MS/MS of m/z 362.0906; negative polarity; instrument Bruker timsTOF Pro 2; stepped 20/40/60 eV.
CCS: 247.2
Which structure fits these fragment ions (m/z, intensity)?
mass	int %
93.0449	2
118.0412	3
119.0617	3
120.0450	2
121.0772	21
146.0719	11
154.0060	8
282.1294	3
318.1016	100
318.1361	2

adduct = [M-H]-
neutral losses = CO2 (carbon dioxide) to 318.1016
formula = C17H18ClN3O4
smiles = COc1ccc(C(NC(=O)c2cnn3c2CCCC3)C(=O)O)cc1Cl
name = 2-(3-chloro-4-methoxyphenyl)-2-({4H,5H,6H,7H-pyrazolo[1,5-a]pyridin-3-yl}formamido)acetic acid
